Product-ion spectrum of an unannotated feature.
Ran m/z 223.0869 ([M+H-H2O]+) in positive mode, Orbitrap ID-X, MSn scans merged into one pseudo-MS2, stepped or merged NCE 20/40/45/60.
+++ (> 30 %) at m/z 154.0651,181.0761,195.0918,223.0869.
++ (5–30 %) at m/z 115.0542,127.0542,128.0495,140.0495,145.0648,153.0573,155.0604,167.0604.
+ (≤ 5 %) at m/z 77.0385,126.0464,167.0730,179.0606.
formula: C14H12N2O2
np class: Alkaloids > Tryptophan alkaloids > Carboline alkaloids
groups: carboxylic acid, benzene ring, pyridine, indole
smiles: O=C(O)CCc1nccc2c1[nH]c1ccccc12
name: 3-(9H-pyrido(3,4-b)indol-1-yl)propanoic acid
